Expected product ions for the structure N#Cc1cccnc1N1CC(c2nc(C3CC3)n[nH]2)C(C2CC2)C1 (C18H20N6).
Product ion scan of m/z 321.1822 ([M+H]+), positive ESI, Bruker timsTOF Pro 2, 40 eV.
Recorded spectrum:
-----
- (190.135) 100
- (132.057) 65
- (170.072) 62
- (148.088) 55
- (136.088) 43
- (212.119) 33
- (202.135) 31
- (195.093) 28
- (110.072) 26
- (160.087) 21
- (122.072) 18
- (174.103) 17
- (184.088) 15
- (186.103) 13
- (123.080) 13
- (161.095) 11
- (187.111) 11
- (105.045) 10
- (175.110) 9
- (162.103) 9
-----
CCS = 176.7
